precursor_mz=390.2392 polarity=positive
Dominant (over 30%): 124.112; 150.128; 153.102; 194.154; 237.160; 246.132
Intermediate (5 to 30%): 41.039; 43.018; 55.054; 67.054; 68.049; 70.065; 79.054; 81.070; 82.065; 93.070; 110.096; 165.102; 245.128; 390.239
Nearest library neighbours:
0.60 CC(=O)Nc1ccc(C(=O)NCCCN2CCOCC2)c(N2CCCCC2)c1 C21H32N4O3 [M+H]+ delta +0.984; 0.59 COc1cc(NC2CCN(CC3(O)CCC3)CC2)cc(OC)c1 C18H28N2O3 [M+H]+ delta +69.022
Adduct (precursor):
[M+H]+
Formula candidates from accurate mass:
C14H31N9O2S (-0.6 ppm), C21H31N3O4 (+1.2 ppm), C19H36NO5P (-3.0 ppm), C15H32N7O3P (+3.9 ppm), C19H36FN3S2 (-4.0 ppm); 23 CHNOPSFCl formulas within 5 ppm
Top-ranked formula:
C21H31N3O4
Product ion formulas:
237.160 C13H21N2O2+, 194.154 C12H20NO+, 153.102 C8H13N2O+, 150.128 C10H16N+, 124.112 C8H14N+
rdbe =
8
Structure, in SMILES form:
COc1cccc(NC(=O)NC2CC3CCC(C2)N3C2CCOCC2)c1OC
Instrument:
Orbitrap ID-X, MSn scans merged into one pseudo-MS2
CE:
stepped or merged NCE 20/30/40/45/60
